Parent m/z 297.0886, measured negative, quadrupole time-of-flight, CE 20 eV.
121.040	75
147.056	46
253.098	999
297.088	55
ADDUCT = [M-H]-
FORMULA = C16H14N2O4
NEUTRAL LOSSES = CO2 (carbon dioxide) to 253.098
SMILES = O=C(NC1COc2ccccc2C1)c1ccc(C(=O)O)nc1
